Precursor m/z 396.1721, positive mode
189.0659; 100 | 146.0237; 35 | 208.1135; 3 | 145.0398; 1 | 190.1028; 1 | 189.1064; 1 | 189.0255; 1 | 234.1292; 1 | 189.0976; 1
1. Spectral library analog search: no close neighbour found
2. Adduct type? [M+H]+
3. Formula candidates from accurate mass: C15H27F5NO3P (-0.1 ppm), C23H26NO3P (-0.5 ppm), C22H22FN3O3 (+0.8 ppm), C14H26F5N3O2S (-4.5 ppm), C22H25N3O2S (-4.9 ppm); 48 CHNOPSFCl formulas within 5 ppm
4. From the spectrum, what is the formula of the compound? C22H22FN3O3
5. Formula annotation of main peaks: 189.0659 C10H9N2O2+, 146.0237 C8H4NO2+
6. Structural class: Organic oxygen compounds > Organooxygen compounds > Carbonyl compounds
7. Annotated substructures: ketone; tertiary amine; benzene ring; piperidine; pyrimidine; aryl fluoride
8. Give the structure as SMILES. C1(C(=O)c2ccc(F)cc2)CCN(CCn2c(=O)[nH]c3ccccc3c2=O)CC1
9. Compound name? Ketanserin
10. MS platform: Orbitrap ID-X
11. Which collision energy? NCE 45%
